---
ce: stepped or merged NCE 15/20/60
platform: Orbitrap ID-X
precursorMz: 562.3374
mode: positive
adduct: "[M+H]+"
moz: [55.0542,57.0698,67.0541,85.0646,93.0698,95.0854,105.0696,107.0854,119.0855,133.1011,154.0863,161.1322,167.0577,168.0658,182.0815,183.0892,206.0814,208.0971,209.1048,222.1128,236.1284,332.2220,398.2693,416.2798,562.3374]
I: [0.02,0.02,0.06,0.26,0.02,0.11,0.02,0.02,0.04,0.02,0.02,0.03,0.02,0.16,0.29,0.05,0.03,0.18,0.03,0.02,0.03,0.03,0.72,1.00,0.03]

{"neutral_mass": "561.3302", "candidate_formulas": "C31H47NO8 (-0.1 ppm), C26H54Cl2FN3O2S (+0.6 ppm), C23H51N3O10S (+1.1 ppm), C27H55Cl2FNO3P (+3.7 ppm); 91 CHNOPSFCl formulas within 5 ppm", "formula": "C31H47NO8", "class": "Sesquiterpenoids", "smiles": "C1(C)OC(Oc2c(C)c(CC=C(C)CC=CC(C)=CC(C)C(O)C(C)=CC)nc(OC)c2OC)C(O)C(O)C1O", "name": "3'-Deoxytalopiericidin A1"}
